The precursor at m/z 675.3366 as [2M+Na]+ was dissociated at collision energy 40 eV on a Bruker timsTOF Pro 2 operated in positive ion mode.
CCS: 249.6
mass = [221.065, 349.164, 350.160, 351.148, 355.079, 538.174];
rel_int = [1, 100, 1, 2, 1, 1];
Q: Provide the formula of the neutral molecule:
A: C18H22N4O2
